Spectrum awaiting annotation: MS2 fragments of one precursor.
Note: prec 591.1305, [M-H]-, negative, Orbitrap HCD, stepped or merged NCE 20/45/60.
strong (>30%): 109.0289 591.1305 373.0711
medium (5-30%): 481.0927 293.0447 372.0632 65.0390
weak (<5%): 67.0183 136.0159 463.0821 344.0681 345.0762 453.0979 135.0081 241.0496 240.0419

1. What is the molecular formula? C34H24O10
2. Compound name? Mulberrofuran q
3. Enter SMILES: CC12CC(c3ccc(O)cc3O1)C13OC1(c1ccc(O)cc1O)Oc1cc(-c4cc5ccc(O)cc5o4)cc(O)c1C3C2=O
4. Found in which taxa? Morus alba, Morus mongolica
